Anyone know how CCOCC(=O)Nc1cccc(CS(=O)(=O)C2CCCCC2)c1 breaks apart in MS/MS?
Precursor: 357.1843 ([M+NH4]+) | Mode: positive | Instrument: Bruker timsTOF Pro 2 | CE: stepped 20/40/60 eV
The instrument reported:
mass_to_charge = [340.158, 192.103, 266.121, 120.082, 108.081, 258.079, 91.055, 136.077, 148.077, 240.069, 134.097, 164.107, 103.055, 118.066, 105.071, 93.058]
intensity = [1.00, 0.69, 0.41, 0.38, 0.24, 0.20, 0.19, 0.18, 0.12, 0.10, 0.10, 0.09, 0.08, 0.08, 0.08, 0.07]
assignment = ["C17H26NO4S+", "C11H14NO2+", "C14H20NO2S+", "C8H10N+", "C7H10N+", "C11H16NO4S+", "C7H7+", "C8H10NO+", "C9H10NO+", "C11H14NO3S+", "C9H12N+", "C10H14NO+", "", "C8H8N+", "", "C6H7N+"]
